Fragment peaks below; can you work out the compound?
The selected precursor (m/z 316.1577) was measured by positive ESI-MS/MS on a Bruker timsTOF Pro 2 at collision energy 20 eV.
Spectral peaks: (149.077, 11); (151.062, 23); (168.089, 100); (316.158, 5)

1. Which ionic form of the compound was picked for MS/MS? [M+H]+
2. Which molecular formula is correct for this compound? C16H18FN5O
3. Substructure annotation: amide; benzene ring; aryl fluoride
4. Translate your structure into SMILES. O=C(NC1CCCc2ccc(F)cc21)c1nc2n(n1)CCCN2
